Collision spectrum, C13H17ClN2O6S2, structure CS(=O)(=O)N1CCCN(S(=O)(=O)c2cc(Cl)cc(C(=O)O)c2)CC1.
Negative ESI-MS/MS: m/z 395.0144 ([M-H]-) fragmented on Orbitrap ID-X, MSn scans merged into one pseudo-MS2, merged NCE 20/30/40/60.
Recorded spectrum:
m/z (Th)     Int.
63.962       16
64.970       13
70.066       13
77.978       6
78.986       11
99.093       6
104.989      5
111.001      8
120.012      14
125.016      12
126.012      6
174.963      19
189.974      15
215.989      18
273.047      100
351.024      16
395.014      14
